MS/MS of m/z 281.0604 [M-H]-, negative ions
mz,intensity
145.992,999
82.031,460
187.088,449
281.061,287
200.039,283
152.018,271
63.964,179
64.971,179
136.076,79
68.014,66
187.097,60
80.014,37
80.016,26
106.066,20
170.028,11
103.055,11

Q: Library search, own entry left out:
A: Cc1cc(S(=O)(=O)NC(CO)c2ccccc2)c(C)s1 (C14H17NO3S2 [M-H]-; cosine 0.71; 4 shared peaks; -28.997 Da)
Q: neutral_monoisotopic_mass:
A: 282.0674
Q: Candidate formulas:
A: C12H14N2O4S (+0.9 ppm), C20H10O2 (-1.4 ppm), C13H7FN6O (+4.0 ppm), C10H17ClFN2O2P (-8.3 ppm), C12H11FN2O5 (+8.8 ppm); 45 CHNOPSFCl formulas within 10 ppm
Q: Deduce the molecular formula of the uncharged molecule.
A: C12H14N2O4S
Q: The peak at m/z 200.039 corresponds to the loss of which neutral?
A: C4H3NO
Q: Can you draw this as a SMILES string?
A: O=S(=O)(Cc1ccon1)NC(CO)c1ccccc1
Q: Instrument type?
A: Bruker timsTOF Pro 2
Q: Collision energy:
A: 20/40/60 eV combined
Q: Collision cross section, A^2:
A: 159.4
